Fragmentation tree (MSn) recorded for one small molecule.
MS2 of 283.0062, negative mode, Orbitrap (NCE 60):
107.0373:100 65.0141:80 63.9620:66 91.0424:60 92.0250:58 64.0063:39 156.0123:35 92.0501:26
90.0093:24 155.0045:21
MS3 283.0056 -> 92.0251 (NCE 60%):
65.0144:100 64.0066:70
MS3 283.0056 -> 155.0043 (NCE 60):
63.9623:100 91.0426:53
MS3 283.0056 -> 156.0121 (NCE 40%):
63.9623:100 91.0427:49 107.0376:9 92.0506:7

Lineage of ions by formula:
C10H8ClN4O2S- -(C6H6ClNO2S)-> C4H2N3-
C10H8ClN4O2S- -(C4H2ClN3)-> C6H6NO2S-
ADDUCT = [M-H]-
FORMULA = C10H9ClN4O2S
NAME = Sulfaclozine
SMILES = Nc1ccc(S(=O)(=O)Nc2cncc(Cl)n2)cc1
